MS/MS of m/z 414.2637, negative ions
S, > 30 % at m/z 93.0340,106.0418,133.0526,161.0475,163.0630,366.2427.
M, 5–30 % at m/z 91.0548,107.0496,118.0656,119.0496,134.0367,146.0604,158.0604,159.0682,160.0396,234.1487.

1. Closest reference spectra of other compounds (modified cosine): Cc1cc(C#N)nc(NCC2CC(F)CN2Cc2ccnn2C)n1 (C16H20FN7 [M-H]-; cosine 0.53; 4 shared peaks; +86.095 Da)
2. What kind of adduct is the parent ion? [M-H]-
3. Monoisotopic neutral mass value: 415.2723
4. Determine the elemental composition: C25H37NO4
5. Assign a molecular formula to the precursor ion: C25H36NO4-
6. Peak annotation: 366.2427 C24H32NO2-, 163.0630 C9H9NO2-, 146.0604 C9H8NO-, 133.0526 C8H7NO-, 107.0496 C7H7O-, 106.0418 C7H6O-, 93.0340 C6H5O-, 91.0548 C7H7-
7. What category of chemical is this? Benzene and substituted derivatives / Benzyl alcohols
8. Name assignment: salmeterol
9. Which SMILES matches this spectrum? OCc1cc(C(O)CNCCCCCCOCCCCc2ccccc2)ccc1O
10. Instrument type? Orbitrap ID-X
11. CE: 60% (normalized)
